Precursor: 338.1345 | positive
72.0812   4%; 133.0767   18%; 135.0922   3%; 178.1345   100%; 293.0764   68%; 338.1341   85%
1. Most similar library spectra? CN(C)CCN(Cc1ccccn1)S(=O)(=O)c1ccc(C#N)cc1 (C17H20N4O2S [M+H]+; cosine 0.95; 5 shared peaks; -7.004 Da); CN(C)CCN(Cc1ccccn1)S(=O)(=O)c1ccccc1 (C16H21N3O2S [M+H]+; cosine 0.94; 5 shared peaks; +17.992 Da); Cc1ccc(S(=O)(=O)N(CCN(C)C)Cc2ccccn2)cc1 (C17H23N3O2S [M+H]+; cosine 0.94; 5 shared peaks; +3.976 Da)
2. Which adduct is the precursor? [M+H]+
3. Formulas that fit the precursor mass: C16H17F6N (+2.1 ppm), C14H14F3N7 (+2.8 ppm), C16H20FN3O2S (+3.6 ppm), C13H24NO7P (-5.4 ppm), C14H24ClNO6 (-5.9 ppm); 58 CHNOPSFCl formulas within 10 ppm
4. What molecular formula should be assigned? C16H20FN3O2S
5. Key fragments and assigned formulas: 293.0764 C14H14FN2O2S+, 135.0922 C8H11N2+, 72.0812 C4H10N+
6. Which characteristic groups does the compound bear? tertiary amine, sulfonamide, benzene ring, pyridine, aryl fluoride
7. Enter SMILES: CN(C)CCN(Cc1ccccn1)S(=O)(=O)c1cccc(F)c1
8. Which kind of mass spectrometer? Bruker timsTOF Pro 2
9. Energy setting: 20 eV
10. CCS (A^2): 172.0
